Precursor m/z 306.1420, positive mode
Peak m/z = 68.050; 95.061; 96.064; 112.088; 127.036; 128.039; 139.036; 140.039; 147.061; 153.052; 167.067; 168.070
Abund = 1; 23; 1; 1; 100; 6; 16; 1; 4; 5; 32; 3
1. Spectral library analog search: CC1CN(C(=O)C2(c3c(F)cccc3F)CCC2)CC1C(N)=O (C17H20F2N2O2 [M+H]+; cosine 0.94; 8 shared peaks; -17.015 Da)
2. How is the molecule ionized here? [M+H]+
3. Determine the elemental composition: C16H17F2N3O
4. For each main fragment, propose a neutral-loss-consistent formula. 167.067 C10H9F2+, 139.036 C8H5F2+, 127.036 C7H5F2+
5. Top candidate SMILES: C(CNC(=O)C1(c2c(F)cccc2F)CCC1)c1cn[nH]c1
6. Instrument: Bruker timsTOF Pro 2
7. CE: 40 eV
8. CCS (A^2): 167.5
